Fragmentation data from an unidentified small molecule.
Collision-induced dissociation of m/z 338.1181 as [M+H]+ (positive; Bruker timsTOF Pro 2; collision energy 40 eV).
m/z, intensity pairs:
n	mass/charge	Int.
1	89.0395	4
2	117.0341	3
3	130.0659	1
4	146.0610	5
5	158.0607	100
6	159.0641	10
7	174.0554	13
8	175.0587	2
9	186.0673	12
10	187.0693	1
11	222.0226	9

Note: [M+H]+ assumed; M = 338.1181 - 1.0073 = 337.1108 Da.
67 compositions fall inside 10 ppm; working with C15H19N3O4S (+3.5 ppm; RDBE 8).
Reading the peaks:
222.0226 C10H8NO3S+, loss of C5H12N2O
158.0607 C10H8NO+, loss of C5H12N2O3S
146.0610 C9H8NO+, loss of C6H12N2O3S
The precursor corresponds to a C15H19N3O4S species with structure c1cc(-c2coc(C)n2)ccc1S(=O)(=O)N(C)CC(=O)N(C)C.
